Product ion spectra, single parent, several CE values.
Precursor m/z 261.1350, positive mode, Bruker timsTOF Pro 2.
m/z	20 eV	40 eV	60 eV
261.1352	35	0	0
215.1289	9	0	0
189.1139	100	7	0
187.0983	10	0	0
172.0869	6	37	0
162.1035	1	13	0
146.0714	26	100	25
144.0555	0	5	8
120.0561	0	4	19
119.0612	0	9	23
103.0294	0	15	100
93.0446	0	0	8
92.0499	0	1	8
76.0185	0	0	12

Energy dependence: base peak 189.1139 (C10H13N4+) at low CE -> 103.0294 (C6H3N2+) at high CE.
- What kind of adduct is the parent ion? [M+H]+
- What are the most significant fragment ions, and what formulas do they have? 189.1139 C10H13N4+, 172.0869 C10H10N3+, 162.1035 C9H12N3+, 146.0714 C8H8N3+, 120.0561 C6H6N3+, 119.0612 C7H7N2+, 103.0294 C6H3N2+, 76.0185 C5H2N+
- What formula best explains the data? C13H16N4O2
- Translate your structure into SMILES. CC(O)C(=O)N1CCN(c2cccc(C#N)n2)CC1
